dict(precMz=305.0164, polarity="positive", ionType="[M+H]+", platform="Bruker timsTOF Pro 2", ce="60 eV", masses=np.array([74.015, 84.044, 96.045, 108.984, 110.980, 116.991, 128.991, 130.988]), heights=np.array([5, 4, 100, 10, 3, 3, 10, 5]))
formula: C11H10ClFN2O3S
rdbe: 7
smiles: Cc1cnc(CNS(=O)(=O)c2c(F)cccc2Cl)o1
